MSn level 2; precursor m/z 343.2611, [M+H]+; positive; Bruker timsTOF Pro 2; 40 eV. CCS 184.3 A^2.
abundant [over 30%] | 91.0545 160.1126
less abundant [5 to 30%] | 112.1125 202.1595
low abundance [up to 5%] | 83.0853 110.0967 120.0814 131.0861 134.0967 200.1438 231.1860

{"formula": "C19H30N6", "smiles": "CC1CN(Cc2ccccc2)CC(C)C1NCc1nnnn1C(C)C", "name": "1-benzyl-3,5-dimethyl-N-{[1-(propan-2-yl)-1H-1,2,3,4-tetrazol-5-yl]methyl}piperidin-4-amine"}
